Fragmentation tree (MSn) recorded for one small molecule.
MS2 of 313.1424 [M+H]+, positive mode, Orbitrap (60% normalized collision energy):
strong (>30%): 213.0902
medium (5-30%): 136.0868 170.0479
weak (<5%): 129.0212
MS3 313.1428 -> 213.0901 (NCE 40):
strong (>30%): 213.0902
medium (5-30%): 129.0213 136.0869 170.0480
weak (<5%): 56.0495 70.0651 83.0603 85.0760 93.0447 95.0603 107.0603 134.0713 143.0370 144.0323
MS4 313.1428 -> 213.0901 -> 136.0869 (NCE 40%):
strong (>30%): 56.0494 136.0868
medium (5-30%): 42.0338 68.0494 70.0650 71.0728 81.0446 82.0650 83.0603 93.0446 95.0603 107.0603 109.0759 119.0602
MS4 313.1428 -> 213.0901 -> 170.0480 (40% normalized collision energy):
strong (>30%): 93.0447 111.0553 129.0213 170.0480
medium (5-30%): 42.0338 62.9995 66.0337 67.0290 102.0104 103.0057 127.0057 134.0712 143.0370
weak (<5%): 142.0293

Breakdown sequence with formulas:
C14H22ClN4O2+ -(C5H8O2)-> C9H14ClN4+ -(C2H4ClN)-> C7H10N3+
C14H22ClN4O2+ -(C5H8O2)-> C9H14ClN4+ -(C2H5N)-> C7H9ClN3+
FORMULA: C14H21ClN4O2
SMILES: Cc1nc(Cl)cc(N2CCN(C(=O)OC(C)(C)C)CC2)n1
